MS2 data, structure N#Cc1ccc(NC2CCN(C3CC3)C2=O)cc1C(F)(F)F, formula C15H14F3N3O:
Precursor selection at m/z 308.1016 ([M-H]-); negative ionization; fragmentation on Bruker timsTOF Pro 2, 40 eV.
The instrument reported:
(211.049 1.00) [C10H6F3N2-] (185.034 0.96) [C8H4F3N2-] (184.038 0.65) [C9H5F3N-] (170.022 0.60) [C8H3F3N-] (171.035 0.24) [C10H4FN2-] (151.030 0.18) [C10H3N2-] (150.016 0.07) [C8H2F2N-] (190.035 0.07) [C10H4F2N2-] (209.033 0.06) [C10H4F3N2-] (191.043 0.05) (224.020 0.05) [C10H3F3N2O-] (308.102 0.04) [C15H13F3N3O-] (239.044 0.04) [C11H6F3N2O-] (183.018 0.02) [C8H2F3N2-] (196.025 0.02) [C9H3F3N2-]
CCS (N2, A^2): 170.2
